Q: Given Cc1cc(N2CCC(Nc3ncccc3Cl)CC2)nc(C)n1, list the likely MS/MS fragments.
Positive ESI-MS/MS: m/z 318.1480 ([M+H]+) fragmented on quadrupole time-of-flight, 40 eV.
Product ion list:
#peak_mz	Abundance
107.061	10
124.087	4
136.087	100
162.103	19
167.037	16
190.134	35
195.069	9
318.149	4
CCS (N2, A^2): 182.7
